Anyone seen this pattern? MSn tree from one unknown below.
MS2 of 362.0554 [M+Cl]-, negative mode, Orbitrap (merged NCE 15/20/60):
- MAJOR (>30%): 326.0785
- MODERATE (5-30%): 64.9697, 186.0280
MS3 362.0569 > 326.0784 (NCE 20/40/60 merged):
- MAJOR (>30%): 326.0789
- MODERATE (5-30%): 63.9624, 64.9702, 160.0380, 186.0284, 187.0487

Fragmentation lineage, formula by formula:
C11H16ClF3N3O3S- -(ClH)-> C11H15F3N3O3S-
1. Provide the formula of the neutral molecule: C11H16F3N3O3S
2. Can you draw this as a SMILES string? c1(C(F)(F)F)ccc(S(=O)(=O)NCC)c(NCCOC)n1
